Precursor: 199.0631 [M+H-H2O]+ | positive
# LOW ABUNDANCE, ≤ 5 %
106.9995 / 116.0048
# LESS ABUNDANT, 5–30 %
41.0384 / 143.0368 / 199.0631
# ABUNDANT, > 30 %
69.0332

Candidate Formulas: C9H13ClN2O2 (-0.8 ppm), C4H14Cl2N6 (+3.2 ppm), C5H11F3N4S (+3.4 ppm); 5 CHNOPSFCl formulas within 5 ppm
Formula: C9H13ClN2O2
Fragments: 143.0368 C6H8ClN2+, 69.0332 C4H5O+, 41.0384 C3H5+
Groups: carboxylic acid; pyrazole; aryl chloride
Smiles: OC(=O)C(C)Cn1nc(C)c(Cl)c1C
Name: 3-(4-chloro-3,5-dimethyl-1H-pyrazol-1-yl)-2-methylpropanoic acid
Instrument: Orbitrap ID-X
Collision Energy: NCE 30%
